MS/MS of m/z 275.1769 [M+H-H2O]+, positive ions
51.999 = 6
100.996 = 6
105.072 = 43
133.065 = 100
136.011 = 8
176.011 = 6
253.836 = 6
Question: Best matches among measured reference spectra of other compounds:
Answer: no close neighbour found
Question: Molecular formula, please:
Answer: C16H24N2O3
Question: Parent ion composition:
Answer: C16H23N2O2+
Question: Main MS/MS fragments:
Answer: 133.065 C9H9O+
Question: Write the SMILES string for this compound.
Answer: COCc1ccccc1CNC(=O)NC1CCOC(C)C1
Question: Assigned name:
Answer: 3-{[2-(methoxymethyl)phenyl]methyl}-1-(2-methyloxan-4-yl)urea
Question: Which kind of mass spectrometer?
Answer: Bruker timsTOF Pro 2
Question: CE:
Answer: 20/40/60 eV combined
Question: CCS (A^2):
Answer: 163.6
